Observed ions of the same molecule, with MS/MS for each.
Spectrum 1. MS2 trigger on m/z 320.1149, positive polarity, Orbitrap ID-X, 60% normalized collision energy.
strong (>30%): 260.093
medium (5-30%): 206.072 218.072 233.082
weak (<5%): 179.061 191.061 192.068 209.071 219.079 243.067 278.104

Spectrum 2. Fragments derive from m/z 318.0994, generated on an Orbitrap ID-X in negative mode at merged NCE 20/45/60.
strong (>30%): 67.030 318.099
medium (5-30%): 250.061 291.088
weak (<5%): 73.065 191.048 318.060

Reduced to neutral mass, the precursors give 319.1076 from 320.1149 as [M+H]+; 319.1067 from 318.0994 as [M-H]-.
formula: C17H13N5O2
fragments: from the [M-H]- precursor, 291.088 C16H11N4O2-
smiles: COC(=O)c1cc2c([nH]c3ccccc32)c(-c2ccnc(N)n2)n1
